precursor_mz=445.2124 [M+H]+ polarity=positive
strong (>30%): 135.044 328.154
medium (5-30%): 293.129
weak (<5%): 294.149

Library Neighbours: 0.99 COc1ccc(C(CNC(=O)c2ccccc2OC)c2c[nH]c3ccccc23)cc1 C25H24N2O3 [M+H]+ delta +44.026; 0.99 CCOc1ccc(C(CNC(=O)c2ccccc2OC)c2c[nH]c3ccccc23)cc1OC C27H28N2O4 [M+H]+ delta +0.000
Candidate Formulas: C27H28N2O4 (+0.5 ppm), C20H38Cl2O6 (+1.3 ppm), C14H34Cl2N10S (-3.3 ppm), C28H29FN2S (+3.5 ppm), C16H30F2N4O8 (+4.4 ppm); 80 CHNOPSFCl formulas within 5 ppm
Formula: C27H28N2O4
Smiles: CCOc1ccc(C(CNC(=O)c2ccc(OC)cc2)c2c[nH]c3ccccc23)cc1OC
Instrument: Orbitrap ID-X
Collision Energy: 15% (normalized)
